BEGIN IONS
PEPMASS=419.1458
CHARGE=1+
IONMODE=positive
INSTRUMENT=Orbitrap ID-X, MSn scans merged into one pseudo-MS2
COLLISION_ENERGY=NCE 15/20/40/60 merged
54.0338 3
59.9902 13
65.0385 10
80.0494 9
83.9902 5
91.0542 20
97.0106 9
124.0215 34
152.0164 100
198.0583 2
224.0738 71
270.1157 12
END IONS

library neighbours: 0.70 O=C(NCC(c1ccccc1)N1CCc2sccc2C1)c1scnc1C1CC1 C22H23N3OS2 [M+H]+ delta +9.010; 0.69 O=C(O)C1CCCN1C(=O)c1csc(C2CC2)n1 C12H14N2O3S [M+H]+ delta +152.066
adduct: [M+H]+
candidate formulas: C21H26N2O3S2 (+0.1 ppm), C12H28FN6O3PS2 (-0.2 ppm), C23H27ClO3S (+3.8 ppm); 102 CHNOPSFCl formulas within 5 ppm
formula: C21H26N2O3S2
precursor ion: C21H27N2O3S2+
fragments: 270.1157 C13H20NO3S+, 224.0738 C11H14NO2S+, 152.0164 C7H6NOS+, 124.0215 C6H6NS+, 91.0542 C7H7+, 65.0385 C5H5+, 59.9902 CH2NS+
diagnostic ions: 91.0542 = benzyl/tropylium
smiles: O1Cc2sc(NC(=S)NCc3ccccc3)c(C(=O)OCC)c2CC1(C)CC
